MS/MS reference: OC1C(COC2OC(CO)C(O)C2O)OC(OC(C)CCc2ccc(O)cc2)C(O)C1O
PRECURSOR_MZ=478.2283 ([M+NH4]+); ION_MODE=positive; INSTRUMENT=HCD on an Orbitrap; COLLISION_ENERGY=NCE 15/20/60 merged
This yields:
BIG PEAKS [over 30%]: m/z 85.0282, 107.0490, 149.0963
MID-SIZE PEAKS [5 to 30%]: m/z 69.0333, 97.0283, 133.0496, 145.0497, 215.1073, 233.1178, 275.1284, 295.1031, 329.1599
